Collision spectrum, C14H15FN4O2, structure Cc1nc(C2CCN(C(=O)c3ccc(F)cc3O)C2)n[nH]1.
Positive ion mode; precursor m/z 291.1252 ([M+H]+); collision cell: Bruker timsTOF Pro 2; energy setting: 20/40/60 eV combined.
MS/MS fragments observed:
291.1258 18
153.1144 100
151.0986 4
139.0196 56
124.0877 36
111.0249 8
96.0561 4
83.0302 11
